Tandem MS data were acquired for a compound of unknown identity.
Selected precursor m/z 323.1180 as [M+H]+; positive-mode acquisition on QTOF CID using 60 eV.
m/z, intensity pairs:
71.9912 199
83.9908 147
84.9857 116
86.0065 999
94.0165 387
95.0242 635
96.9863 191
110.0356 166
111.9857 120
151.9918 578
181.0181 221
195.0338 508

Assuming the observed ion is [M+H]+, M is 323.1180 - 1.0073 = 322.1107 Da.
Of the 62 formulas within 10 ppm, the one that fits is C14H18N4O3S (+2.4 ppm, RDBE 8).
Assigned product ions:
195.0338 C7H7N4OS+, loss of C7H12O2
181.0181 C6H5N4OS+, loss of C8H14O2
151.9918 C5H2N3OS+, loss of C9H17NO2
96.9863 C3HN2S+, loss of C11H18N2O3
84.9857 C2HN2S+, loss of C12H18N2O3
Which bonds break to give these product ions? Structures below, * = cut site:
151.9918 *c1nnc(-c2ccon2)s1
84.9857 *c1nnc(*)s1
Solution: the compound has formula C14H18N4O3S and SMILES c1cc(-c2nnc(N3CCOC(COCC4CC4)C3)s2)no1.
